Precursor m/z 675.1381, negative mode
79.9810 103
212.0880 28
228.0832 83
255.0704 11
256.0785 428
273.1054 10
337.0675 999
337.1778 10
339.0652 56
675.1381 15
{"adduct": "[2M-H]-", "formula": "C15H15FN2O4S", "fragments": "228.0832 C14H11FNO-; 79.9810 H2NO2S-", "smiles": "c1(NC(=O)c2cc(S(N)(=O)=O)oc2C)ccc(C2CC2)c(F)c1", "instrument": "Bruker timsTOF Pro 2", "collision_energy": "20/40/60 eV combined", "ccs": "251.1"}
